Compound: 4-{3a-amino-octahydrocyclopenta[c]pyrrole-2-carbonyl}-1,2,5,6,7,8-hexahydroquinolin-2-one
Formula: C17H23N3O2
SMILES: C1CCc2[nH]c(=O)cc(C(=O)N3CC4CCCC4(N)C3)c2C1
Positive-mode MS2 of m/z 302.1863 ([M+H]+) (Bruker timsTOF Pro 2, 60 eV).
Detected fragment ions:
m/z 77.0390 <0.40> 79.0544 <0.42> 91.0545 <0.16> 92.0507 <0.23> 93.0703 <0.21> 103.0547 <0.38> 118.0654 <0.16> 120.0813 <1.00> 130.0657 <0.35> 133.0520 <0.09> 148.0763 <0.33> 176.0715 <0.15>
CCS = 176.9
